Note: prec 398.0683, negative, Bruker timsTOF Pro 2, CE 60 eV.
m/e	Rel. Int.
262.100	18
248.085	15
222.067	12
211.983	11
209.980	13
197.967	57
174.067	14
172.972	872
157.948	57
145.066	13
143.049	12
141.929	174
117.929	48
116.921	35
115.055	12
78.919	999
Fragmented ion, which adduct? [M-H]-
Calc. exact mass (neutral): 399.0758
Neutral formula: C17H20BrF2N3O
Assigned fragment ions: 197.967 C6H5BrN3-; 172.972 C5H6BrN2-; 157.948 C4H3BrN2-; 141.929 C4HBrN-; 78.919 Br-
Write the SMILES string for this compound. CCc1n[nH]c(C(=O)N(C)C(CCc2ccccc2)C(F)F)c1Br
What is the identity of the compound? 4-bromo-N-(1,1-difluoro-4-phenylbutan-2-yl)-3-ethyl-N-methyl-1H-pyrazole-5-carboxamide
